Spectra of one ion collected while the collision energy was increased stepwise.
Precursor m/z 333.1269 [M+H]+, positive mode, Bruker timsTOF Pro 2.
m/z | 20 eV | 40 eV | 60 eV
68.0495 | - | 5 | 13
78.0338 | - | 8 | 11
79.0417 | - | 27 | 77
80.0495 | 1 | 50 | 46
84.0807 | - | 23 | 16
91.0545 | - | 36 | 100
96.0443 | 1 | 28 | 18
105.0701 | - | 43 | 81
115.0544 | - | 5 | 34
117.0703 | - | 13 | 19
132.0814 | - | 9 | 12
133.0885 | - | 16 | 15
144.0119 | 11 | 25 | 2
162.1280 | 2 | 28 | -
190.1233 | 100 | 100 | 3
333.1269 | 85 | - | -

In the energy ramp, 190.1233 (C12H16NO+) starts as the base peak and 91.0545 (C7H7+) ends as it.
- Chemical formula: C17H20N2O3S
- Molecular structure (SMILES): C1(C)COC(c2ccccc2)C(C)N1S(=O)(=O)c1cccnc1
